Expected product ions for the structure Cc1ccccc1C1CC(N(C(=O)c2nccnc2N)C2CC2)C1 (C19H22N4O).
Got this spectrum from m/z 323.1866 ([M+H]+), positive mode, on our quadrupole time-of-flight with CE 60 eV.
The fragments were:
abundant, over 30%: 91.0547	105.0703	115.0545	128.0624	129.0700	130.0777 | less abundant, 5 to 30%: 77.0391	79.0548	94.0404	103.0545	117.0704
